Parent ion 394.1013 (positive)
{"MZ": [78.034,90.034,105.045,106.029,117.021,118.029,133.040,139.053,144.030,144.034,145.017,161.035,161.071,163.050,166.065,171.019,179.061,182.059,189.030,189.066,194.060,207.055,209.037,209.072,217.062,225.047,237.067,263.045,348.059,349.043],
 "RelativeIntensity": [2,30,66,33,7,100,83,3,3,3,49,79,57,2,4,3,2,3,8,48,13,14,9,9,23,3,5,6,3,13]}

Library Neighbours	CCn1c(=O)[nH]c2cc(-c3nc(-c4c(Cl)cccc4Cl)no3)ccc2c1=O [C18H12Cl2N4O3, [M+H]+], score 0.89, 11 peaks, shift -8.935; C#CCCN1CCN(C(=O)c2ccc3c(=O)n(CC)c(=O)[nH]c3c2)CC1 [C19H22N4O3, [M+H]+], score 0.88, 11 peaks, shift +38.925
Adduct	[M+H]+
Neutral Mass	393.0936
Formula	C18H14F3N3O4
Smiles	CCn1c(=O)[nH]c2cc(C(=O)Nc3ccccc3OC(F)(F)F)ccc2c1=O
Instrument	Bruker timsTOF Pro 2
Collision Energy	60 eV
Ccs	190.7
